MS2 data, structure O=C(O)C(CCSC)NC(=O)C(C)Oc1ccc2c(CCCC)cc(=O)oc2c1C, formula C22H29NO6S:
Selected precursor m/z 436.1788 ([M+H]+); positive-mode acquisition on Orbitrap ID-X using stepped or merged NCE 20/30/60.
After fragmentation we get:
56.0493	17	C3H6N+
61.0105	31	C2H5S+
104.0527	18	C4H10NS+
112.0752	21	C6H10NO+
145.0643	24	C10H9O+
157.0732	46	C7H11NO3+
187.1112	15	C13H15O+
233.1168	29	C14H17O3+
259.1326	100	C16H19O3+
342.1701	19	C20H24NO4+
388.1755	15	C21H26NO6+
436.1790	22	C22H30NO6S+
